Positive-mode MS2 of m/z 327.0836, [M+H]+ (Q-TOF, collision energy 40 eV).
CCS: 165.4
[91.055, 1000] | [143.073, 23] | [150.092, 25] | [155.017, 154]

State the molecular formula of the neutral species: C14H18N2O3S2
Interpreted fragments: 155.017 C7H7O2S+; 91.055 C7H7+
RDBE: 7
Substructure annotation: sulfonamide; thioether; benzene ring
Output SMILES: Cc1cc(CSCc2cccc(S(=O)(=O)N(C)C)c2)no1
Compound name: N,N-dimethyl-3-({[(5-methyl-1,2-oxazol-3-yl)methyl]sulfanyl}methyl)benzene-1-sulfonamide
